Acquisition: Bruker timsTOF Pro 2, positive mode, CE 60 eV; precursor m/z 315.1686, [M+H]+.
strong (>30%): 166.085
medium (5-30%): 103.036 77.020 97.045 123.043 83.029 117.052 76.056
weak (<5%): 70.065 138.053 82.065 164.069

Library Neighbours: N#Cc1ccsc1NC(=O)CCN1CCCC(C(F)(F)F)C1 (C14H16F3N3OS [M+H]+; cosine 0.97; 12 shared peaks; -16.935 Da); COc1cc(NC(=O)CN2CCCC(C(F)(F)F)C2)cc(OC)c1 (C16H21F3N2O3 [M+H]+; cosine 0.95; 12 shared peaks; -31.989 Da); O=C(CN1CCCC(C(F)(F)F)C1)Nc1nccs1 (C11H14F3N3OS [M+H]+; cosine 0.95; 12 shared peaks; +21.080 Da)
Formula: C16H21F3N2O
Groups: amide; tertiary amine; benzene ring; piperidine; trifluoromethyl
Name: N-(3,5-dimethylphenyl)-2-[3-(trifluoromethyl)piperidin-1-yl]acetamide
Smiles: Cc1cc(C)cc(NC(=O)CN2CCCC(C(F)(F)F)C2)c1
